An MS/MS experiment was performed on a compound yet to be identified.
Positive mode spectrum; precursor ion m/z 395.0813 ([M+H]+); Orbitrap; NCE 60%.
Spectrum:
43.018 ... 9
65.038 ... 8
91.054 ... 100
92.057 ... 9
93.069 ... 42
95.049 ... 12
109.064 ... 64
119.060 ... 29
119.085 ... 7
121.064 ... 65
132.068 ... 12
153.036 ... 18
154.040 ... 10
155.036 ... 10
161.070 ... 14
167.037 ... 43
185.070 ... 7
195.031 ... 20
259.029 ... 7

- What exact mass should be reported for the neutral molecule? 394.0754
- What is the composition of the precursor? C18H20ClN2O4S+
- Annotated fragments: 121.064 C8H9O+, 109.064 C7H9O+, 91.054 C7H7+
- What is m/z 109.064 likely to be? C7H9O+
- Assign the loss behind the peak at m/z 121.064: C10H11ClN2O3S
- Molecular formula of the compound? C18H19ClN2O4S
- What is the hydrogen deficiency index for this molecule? 10
- Present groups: amide; aniline nitrogen; sulfonamide; benzene ring; aryl chloride
- Canonical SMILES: Clc1ccc(NC(=O)COc2cccc(C)c2)cc1N1CCCS1(=O)=O
